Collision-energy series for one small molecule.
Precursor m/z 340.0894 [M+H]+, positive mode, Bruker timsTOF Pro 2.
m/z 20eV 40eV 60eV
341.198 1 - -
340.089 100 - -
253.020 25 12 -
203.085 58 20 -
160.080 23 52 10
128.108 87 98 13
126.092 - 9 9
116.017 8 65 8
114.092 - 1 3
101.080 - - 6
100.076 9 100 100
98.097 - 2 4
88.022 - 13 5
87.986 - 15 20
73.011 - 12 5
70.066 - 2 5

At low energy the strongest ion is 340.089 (C15H19ClN3O2S+), but at high energy 100.076 (C5H10NO+) outgrows it.
- Identify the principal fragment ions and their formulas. 253.020 C11H10ClN2OS+; 160.080 C7H14NOS+; 128.108 C7H14NO+; 100.076 C5H10NO+; 88.022 C3H6NS+; 73.011 C3H5S+
- Predicted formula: C15H18ClN3O2S
- SMILES: Clc1ccccc1-c1nnc(SCCCN2CCOCC2)o1
- Give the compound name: 4-(3-{[5-(2-chlorophenyl)-1,3,4-oxadiazol-2-yl]sulfanyl}propyl)morpholine
